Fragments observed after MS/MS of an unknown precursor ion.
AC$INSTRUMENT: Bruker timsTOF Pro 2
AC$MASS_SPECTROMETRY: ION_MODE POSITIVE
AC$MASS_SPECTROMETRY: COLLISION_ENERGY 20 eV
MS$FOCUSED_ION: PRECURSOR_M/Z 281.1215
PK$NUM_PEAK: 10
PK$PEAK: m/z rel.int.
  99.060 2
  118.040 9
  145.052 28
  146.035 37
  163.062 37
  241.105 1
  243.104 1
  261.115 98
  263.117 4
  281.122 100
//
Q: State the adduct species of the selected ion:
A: [M+H]+
Q: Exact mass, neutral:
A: 280.1136
Q: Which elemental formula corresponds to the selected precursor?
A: C13H15F2N4O+
Q: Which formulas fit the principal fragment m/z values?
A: 261.115 C13H14FN4O+, 163.062 C7H7N4O+, 146.035 C7H4N3O+, 118.040 C6H4N3+
Q: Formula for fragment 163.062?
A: C7H7N4O+
Q: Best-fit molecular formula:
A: C13H14F2N4O
Q: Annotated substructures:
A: amide, pyridine, imidazole
Q: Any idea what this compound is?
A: N-(4,4-difluorocyclohexyl)-3H-imidazo[4,5-b]pyridine-5-carboxamide
Q: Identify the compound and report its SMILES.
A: O=C(NC1CCC(F)(F)CC1)c1ccc2nc[nH]c2n1
